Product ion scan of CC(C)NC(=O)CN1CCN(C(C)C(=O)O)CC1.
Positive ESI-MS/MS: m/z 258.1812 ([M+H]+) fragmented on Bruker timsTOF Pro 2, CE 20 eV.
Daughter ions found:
98.0842 = 13 [C5H10N2+]; 127.1237 = 5 [C7H15N2+]; 171.1136 = 86 [C8H15N2O2+]; 212.1766 = 38 [C11H22N3O+]; 258.1818 = 100 [C12H24N3O3+]
